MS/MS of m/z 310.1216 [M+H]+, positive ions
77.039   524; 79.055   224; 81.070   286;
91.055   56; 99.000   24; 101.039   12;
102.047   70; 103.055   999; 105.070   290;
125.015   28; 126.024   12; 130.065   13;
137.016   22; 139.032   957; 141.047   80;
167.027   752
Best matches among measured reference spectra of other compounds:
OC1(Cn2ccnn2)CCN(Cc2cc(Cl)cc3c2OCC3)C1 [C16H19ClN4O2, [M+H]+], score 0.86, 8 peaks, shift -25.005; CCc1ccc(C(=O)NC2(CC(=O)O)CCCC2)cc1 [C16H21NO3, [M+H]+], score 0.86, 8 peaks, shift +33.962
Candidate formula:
C16H20ClNO3
Which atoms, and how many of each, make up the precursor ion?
C16H21ClNO3+
Proper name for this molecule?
4-(2-chloro-4,5-dimethylbenzamido)cyclohexane-1-carboxylic acid
Structure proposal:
Cc1cc(Cl)c(C(=O)NC2CCC(C(=O)O)CC2)cc1C
MS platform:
Bruker timsTOF Pro 2
Collision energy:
60 eV
Collision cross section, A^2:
172.5
